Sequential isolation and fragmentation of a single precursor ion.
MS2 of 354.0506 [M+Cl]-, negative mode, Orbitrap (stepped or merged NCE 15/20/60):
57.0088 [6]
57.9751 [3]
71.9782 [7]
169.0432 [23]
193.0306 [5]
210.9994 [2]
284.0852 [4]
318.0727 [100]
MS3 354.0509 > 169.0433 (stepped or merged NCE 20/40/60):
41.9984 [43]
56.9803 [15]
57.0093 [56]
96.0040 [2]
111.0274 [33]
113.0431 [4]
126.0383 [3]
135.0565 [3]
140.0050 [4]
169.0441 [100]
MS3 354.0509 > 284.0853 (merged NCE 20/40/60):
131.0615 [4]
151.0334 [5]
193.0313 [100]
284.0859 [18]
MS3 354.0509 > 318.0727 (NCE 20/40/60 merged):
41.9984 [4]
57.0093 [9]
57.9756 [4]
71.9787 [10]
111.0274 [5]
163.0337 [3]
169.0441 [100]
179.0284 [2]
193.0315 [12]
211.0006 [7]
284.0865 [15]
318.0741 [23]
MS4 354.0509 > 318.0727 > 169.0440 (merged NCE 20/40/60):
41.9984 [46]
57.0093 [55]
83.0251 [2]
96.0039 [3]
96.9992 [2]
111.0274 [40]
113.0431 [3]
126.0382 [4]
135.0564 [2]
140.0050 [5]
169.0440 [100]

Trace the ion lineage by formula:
C15H17ClN3OS2- -(ClH)-> C15H16N3OS2- -(C8H7NS)-> C7H9N2OS-
MolecularFormula: C15H17N3OS2. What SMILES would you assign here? CCc1cc(C(=O)NNC(=S)NCc2ccccc2)cs1.
